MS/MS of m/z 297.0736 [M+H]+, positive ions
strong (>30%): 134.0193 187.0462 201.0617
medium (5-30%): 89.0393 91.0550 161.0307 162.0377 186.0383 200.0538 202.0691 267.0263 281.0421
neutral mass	296.0653
formula	C13H16N2O2S2
fragments	281.0421 C12H13N2O2S2+, 202.0691 C12H12NS+, 201.0617 C12H11NS+
rdbe	7
smiles	CC(C)(C)c1nc(-c2ccc(S(N)(=O)=O)cc2)cs1
instrument	Bruker timsTOF Pro 2
collision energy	60 eV
ccs	173.8
